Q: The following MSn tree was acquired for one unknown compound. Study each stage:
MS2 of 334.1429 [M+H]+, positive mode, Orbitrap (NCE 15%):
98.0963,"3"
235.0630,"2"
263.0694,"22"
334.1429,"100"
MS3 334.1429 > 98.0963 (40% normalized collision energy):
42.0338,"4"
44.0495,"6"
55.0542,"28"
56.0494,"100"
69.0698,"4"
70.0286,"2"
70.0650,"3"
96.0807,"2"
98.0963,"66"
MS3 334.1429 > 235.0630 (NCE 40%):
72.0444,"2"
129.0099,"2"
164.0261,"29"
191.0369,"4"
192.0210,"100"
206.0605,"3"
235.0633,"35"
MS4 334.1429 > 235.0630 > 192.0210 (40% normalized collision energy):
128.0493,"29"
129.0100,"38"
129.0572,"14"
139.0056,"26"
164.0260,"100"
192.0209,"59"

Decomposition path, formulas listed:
C16H21ClN5O+ -(C10H9ClN4O)-> C6H12N+
{"formula": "C16H20ClN5O", "smiles": "Cc1c(C(=O)NCCN2CCCC2)nnn1-c1cccc(Cl)c1"}
